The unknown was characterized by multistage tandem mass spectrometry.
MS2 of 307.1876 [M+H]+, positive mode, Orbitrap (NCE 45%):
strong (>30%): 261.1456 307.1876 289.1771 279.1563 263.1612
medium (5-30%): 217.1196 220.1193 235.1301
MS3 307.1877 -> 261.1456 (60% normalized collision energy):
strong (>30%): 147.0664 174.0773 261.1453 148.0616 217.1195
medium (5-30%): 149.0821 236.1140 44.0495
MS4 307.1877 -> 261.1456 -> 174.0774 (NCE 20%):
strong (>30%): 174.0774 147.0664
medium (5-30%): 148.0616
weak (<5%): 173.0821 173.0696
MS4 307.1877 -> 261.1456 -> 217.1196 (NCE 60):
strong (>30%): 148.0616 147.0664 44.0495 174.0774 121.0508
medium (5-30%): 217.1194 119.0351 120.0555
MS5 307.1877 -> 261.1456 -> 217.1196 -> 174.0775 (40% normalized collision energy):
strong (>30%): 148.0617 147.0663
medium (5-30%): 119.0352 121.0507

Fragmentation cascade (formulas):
C14H23N6O2+ -(C2H6O)-> C12H17N6O+ -(C4H9NO)-> C8H8N5+
C14H23N6O2+ -(C2H6O)-> C12H17N6O+ -(C2H4O)-> C10H13N6+ -(C2H5N)-> C8H8N5+
{"formula": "C14H22N6O2", "smiles": "CCN(CCO)c1nc(N2CCOCC2)c2cnn(C)c2n1"}
